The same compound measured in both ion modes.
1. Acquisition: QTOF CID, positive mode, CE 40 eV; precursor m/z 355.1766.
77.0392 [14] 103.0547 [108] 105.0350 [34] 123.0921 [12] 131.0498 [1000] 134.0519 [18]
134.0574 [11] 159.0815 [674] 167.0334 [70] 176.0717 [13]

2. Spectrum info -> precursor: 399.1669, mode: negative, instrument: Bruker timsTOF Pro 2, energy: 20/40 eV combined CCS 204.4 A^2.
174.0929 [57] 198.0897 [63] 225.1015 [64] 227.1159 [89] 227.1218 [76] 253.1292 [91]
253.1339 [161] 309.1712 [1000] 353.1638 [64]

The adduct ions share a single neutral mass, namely 354.1693 from 355.1766 as [M+H]+; 354.1687 from 399.1669 as [M+HCOO]-.
- Formula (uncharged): C19H22N4O3
- Product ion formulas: from the [M+H]+ precursor, 159.0815 C11H11O+; 131.0498 C9H7O+; 105.0350 C7H5O+; 103.0547 C8H7+
- SMILES: c1c(C(=O)O)nnn1C1CCN(C(=O)c2ccc(C3CCC3)cc2)CC1
